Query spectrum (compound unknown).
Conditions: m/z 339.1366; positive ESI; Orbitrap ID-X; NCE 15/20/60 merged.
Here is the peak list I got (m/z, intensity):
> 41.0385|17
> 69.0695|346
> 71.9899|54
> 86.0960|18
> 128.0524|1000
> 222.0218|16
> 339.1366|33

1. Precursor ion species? [M+H]+
2. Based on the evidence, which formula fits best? C16H22N2O4S
3. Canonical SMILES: COC(=O)c1cc(OC)c(OC)cc1NC(=S)N1CCCCC1
